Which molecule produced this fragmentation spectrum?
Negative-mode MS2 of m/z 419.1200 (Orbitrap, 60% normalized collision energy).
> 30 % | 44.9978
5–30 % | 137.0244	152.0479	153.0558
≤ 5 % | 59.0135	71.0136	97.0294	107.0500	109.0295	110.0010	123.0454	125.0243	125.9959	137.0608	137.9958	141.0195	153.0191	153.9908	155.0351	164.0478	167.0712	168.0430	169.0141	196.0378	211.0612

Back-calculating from [M+HCOO]-, 419.1200 - 44.9982 yields a neutral mass of 374.1218 Da.
Mass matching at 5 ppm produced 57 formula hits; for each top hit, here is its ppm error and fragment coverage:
C17H26O5S2 -1.0 ppm, 100%
C18H25ClFO3P +1.1 ppm, 100%
C16H22O10 +1.3 ppm, 100%
C15H20F2N4O3S -1.7 ppm, 100%
C17H18N4O6 -2.2 ppm, 100%
Equal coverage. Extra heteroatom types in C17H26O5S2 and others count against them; C16H22O10 stands (+1.3 ppm, RDBE 6).
Fragment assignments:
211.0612 C10H11O5-, loss of C7H12O7
153.0558 C8H9O3-, loss of C9H14O9
152.0479 C8H8O3-, loss of C9H15O9
125.9959 C5H2O4-, loss of C12H21O8
44.9978 CHO2-, loss of C16H22O10
Annotation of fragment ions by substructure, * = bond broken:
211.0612 *OC(=O)c1cc(OC)c(OC)c(OC)c1
The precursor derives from C16H22O10 (C16H22O10), SMILES COc1cc(C(=O)OC2OC(CO)C(O)C(O)C2O)cc(OC)c1OC.
